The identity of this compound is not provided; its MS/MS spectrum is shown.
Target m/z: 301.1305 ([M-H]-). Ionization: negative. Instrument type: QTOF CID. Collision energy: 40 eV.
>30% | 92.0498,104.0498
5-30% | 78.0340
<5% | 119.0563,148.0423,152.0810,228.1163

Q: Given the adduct [M-H]-, what is the neutral mass? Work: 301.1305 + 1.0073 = 302.1378 Da.
Accurate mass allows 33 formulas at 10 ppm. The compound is C15H18N4O3 (-0.4 ppm, 9 rings plus double bonds).
Diagnostic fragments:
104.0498 C7H6N-, loss of C8H11N3O3
92.0498 C6H6N-, loss of C9H11N3O3
78.0340 C5H4N-, loss of C10H13N3O3
Annotation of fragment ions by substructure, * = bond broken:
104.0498 *C(*)Cc1ccncc1
92.0498 *Cc1ccncc1
78.0340 *c1ccncc1
The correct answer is 2-{[1-(propan-2-yl)-1H-pyrazol-4-yl]formamido}-3-(pyridin-4-yl)propanoic acid, C15H18N4O3, SMILES CC(C)n1cc(C(=O)NC(Cc2ccncc2)C(=O)O)cn1.
